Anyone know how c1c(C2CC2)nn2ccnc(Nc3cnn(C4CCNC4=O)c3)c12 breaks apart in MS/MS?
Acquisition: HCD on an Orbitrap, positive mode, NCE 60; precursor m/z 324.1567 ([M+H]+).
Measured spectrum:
m/z,intensità,assegnazione
56.049,25,C3H6N+
84.044,28,C4H6NO+
120.056,49,C6H6N3+
146.071,30,C8H8N3+
159.079,27,C9H9N3+
176.082,64,
183.067,40,
187.098,100,
199.098,26,
212.093,57,
214.109,84,
224.093,81,C12H10N5+
226.109,25,
241.120,31,C12H13N6+
250.109,45,C14H12N5+
267.135,29,C14H15N6+
